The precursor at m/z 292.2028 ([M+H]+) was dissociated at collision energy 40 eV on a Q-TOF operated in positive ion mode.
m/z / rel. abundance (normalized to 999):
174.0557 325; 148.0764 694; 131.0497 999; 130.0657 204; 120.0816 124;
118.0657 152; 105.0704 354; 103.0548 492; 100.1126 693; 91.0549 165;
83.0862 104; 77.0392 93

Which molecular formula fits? C16H25N3O2. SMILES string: CCC(CC)CNC(=O)NCCc1cccc(C(N)=O)c1.
